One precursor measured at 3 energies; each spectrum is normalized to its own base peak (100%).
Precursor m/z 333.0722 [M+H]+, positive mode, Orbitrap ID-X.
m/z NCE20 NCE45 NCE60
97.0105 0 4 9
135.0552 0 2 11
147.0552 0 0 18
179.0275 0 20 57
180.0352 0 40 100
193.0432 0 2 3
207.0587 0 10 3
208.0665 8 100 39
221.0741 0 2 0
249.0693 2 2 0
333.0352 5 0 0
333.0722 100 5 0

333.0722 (C16H17N2O2S2+) rules the low-energy spectrum, and 180.0352 (C8H8N2OS+) rules the high-energy one.
Q: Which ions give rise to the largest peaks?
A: 208.0665 C10H12N2OS+; 207.0587 C10H11N2OS+; 180.0352 C8H8N2OS+; 179.0275 C8H7N2OS+; 147.0552 C8H7N2O+
Q: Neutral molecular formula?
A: C16H16N2O2S2
Q: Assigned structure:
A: CCOc1ccc2c(c1)nc(SCC(=O)c1cccs1)n2C
